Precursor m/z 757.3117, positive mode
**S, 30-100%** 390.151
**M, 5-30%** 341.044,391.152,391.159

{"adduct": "[2M+Na]+", "formula": "C17H20F3N5O", "fragments": "390.151 C17H20F3N5NaO+", "instrument": "Bruker timsTOF Pro 2", "collision_energy": "40 eV", "ccs": "246.8"}
